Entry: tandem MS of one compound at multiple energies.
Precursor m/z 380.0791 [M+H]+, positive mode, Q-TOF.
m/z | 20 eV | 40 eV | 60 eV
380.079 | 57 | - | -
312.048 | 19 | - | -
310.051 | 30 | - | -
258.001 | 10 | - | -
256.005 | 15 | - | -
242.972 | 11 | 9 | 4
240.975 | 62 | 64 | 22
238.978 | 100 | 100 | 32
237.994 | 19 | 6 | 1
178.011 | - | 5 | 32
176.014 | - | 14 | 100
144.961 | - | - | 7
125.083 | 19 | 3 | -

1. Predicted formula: C15H15Cl2N7O
2. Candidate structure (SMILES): CCCC(NC(=O)c1ccn(-c2ccc(Cl)cc2Cl)n1)c1nnn[nH]1
